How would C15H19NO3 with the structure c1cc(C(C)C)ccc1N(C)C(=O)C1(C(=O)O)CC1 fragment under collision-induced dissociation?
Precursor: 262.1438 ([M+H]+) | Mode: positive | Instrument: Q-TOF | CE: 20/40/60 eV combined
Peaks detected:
77.0392=3 [C6H5+];91.0547=2 [C7H7+];95.0132=18 [C5H3O2+];106.0655=5 [C7H8N+];113.0237=36 [C5H5O3+];120.0811=27;134.0604=11 [C8H8NO+];135.1048=8 [C9H13N+];150.1280=38 [C10H16N+];169.0525=2 [C11H7NO+];184.0763=2 [C12H10NO+];202.0867=100 [C12H12NO2+];244.1337=5 [C15H18NO2+];262.1441=5 [C15H20NO3+]
Collision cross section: 241.6
